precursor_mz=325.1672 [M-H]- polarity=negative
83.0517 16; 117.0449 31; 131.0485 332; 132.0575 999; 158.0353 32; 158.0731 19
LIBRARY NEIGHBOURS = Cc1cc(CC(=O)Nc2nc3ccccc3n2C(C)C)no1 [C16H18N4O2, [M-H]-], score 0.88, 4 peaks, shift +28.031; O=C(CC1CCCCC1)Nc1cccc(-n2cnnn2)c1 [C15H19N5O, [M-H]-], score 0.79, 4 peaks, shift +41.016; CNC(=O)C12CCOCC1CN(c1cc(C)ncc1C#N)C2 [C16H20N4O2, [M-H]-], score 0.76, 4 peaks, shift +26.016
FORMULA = C18H22N4O2
SMILES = CCCn1c(NC(=O)CCc2c(C)noc2C)nc2ccccc21
INSTRUMENT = Bruker timsTOF Pro 2
COLLISION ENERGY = 60 eV
CCS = 181.7
